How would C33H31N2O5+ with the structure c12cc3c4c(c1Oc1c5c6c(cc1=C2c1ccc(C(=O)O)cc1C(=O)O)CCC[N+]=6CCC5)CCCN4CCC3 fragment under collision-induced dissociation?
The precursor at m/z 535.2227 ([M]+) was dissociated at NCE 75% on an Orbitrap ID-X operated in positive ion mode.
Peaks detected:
+++ [30-100%]:
535.222 [C33H31N2O5+] / 507.191 [C31H27N2O5+]
++ [5-30%]:
463.201 [C30H27N2O3+] / 491.233 [C32H31N2O3+] / 435.170 [C28H23N2O3+] / 479.160 [C29H23N2O5+]
+ [0-5%]:
506.182 [C31H26N2O5+] / 505.176 [C31H25N2O5+] / 533.205 / 447.171 [C29H23N2O3+] / 519.192 [C32H27N2O5+] / 461.186 [C30H25N2O3+]
